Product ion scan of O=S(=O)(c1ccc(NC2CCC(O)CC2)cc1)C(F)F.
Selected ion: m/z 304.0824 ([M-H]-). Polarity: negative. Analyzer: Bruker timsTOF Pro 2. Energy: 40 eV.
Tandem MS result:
mz:253.078 rel:183 ion:C12H15NO3S- / mz:252.070 rel:61 ion:C12H14NO3S- / mz:236.074 rel:58 ion:C12H14NO2S- / mz:235.067 rel:86 ion:C12H13NO2S- / mz:206.010 rel:79 ion:C7H6F2NO2S- / mz:205.111 rel:1000 /
mz:195.036 rel:408 ion:C9H9NO2S- / mz:194.028 rel:186 ion:C9H8NO2S- / mz:189.116 rel:900 ion:C12H15NO- / mz:182.028 rel:467 ion:C8H8NO2S- / mz:171.105 rel:181 / mz:165.996 rel:87 ion:C7H4NO2S- /
mz:155.005 rel:147 ion:C6H5NO2S- / mz:147.069 rel:894 / mz:146.061 rel:131 / mz:133.053 rel:114 / mz:131.074 rel:768 ion:C9H9N- / mz:117.059 rel:407 /
mz:107.038 rel:101 / mz:91.044 rel:330
CCS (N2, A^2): 168.6
